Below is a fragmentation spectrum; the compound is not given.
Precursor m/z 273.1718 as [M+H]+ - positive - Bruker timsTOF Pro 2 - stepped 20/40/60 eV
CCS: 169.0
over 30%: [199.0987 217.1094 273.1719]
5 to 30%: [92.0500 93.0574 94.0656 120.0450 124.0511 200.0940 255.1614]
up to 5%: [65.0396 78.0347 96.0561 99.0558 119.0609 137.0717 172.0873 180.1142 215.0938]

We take [M+H]+, so the intact neutral weighs 273.1718 - 1.0073 = 272.1645 Da.
Entry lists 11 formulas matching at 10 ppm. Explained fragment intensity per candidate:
C12H21FN4O2 -1.2 ppm, 36%
C15H20N4O +3.0 ppm, 94%
C8H17FN10 +8.7 ppm, 56%
Alternative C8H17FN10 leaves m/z 255.1614 unexplained; C15H20N4O annotates it as C15H19N4+.
Most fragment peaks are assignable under C15H20N4O, so it is kept (+3.0 ppm, RDBE 8).
Can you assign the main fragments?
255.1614 C15H19N4+, loss of water (H2O)
217.1094 C11H13N4O+, loss of C4H8
199.0987 C11H11N4+, loss of C4H10O
124.0511 C5H6N3O+, loss of C10H15N
120.0450 C7H6NO+, loss of C8H15N3
119.0609 C7H7N2+, loss of C8H14N2O
94.0656 C6H8N+, loss of C9H13N3O
93.0574 C6H7N+, loss of C9H14N3O
92.0500 C6H6N+, loss of C9H15N3O
Which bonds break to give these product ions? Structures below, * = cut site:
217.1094 *n1nc(NC(=O)c2cncc(C)c2)cc1C
124.0511 *C(=O)Nc1cc(C)n(*)n1
120.0450 *C(=O)c1cncc(C)c1
94.0656 *c1cncc(C)c1
Solution: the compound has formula C15H20N4O and SMILES n1(C(C)CC)nc(NC(=O)c2cncc(C)c2)cc1C.
